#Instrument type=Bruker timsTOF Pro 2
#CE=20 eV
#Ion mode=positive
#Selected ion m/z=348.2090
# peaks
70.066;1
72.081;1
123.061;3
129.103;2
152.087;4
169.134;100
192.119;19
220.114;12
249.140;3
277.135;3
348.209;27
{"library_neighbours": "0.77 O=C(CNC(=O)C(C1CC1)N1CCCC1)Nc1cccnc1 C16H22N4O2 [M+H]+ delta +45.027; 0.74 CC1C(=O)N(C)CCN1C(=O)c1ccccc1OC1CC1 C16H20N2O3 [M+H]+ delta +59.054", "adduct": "[M+H]+", "formula": "C19H26FN3O2", "fragments": "249.140 C14H18FN2O+, 220.114 C13H15FNO+, 192.119 C12H15FN+, 152.087 C9H11FN+, 123.061 C8H8F+", "smiles": "O=C(CN(CCc1ccc(F)cc1)C1CC1)NCC(=O)N1CCCC1"}
